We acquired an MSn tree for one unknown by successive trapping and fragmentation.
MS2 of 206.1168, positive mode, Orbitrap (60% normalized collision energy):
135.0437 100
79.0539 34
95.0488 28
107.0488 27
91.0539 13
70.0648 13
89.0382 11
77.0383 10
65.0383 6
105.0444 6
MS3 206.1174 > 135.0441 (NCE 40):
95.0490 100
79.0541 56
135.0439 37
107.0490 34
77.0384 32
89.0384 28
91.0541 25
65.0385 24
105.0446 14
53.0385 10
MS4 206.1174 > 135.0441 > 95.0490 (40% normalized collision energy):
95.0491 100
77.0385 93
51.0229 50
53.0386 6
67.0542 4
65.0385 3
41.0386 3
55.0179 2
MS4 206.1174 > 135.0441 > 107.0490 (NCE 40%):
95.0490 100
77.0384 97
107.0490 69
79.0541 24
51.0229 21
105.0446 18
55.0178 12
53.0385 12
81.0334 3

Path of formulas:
C12H16NO2+ -(C4H9N)-> C8H7O2+ -(C2O)-> C6H7O+
C12H16NO2+ -(C4H9N)-> C8H7O2+ -(CO)-> C7H7O+
- Precursor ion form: [M+H]+
- What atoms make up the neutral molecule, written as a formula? C12H15NO2
- Putative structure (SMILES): O=C(O)c1cccc(CN2CCCC2)c1
